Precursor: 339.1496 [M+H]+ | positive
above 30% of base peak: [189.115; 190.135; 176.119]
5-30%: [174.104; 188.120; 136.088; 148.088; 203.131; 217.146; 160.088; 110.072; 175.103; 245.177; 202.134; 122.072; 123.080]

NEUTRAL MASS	338.1413
FORMULA	C15H22N4O3S
PRECURSOR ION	C15H23N4O3S+
FRAGMENTS	190.135 C11H16N3+, 176.119 C10H14N3+, 174.104 C10H12N3+
RDBE	7
SMILES	O=S(=O)(C1COC1)N1CC(c2nc(C3CC3)n[nH]2)C(C2CC2)C1
INSTRUMENT	Bruker timsTOF Pro 2
COLLISION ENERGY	40 eV
CCS	178.4
